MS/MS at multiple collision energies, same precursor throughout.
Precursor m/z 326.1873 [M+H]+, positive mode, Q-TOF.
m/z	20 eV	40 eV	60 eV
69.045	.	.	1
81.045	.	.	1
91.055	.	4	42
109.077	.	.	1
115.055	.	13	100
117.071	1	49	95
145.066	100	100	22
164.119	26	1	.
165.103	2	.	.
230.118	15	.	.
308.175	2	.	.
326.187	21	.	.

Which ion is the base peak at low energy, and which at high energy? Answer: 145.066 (C10H9O+) and 115.055 (C9H7+), respectively.
Q: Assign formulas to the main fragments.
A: 230.118 C14H16NO2+, 164.119 C9H14N3+, 145.066 C10H9O+, 117.071 C9H9+, 115.055 C9H7+, 91.055 C7H7+
Q: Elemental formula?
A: C19H23N3O2
Q: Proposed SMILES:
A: n1(CC)cc(C2OCCC2NC(=O)c2cccc3c2CCC3)cn1
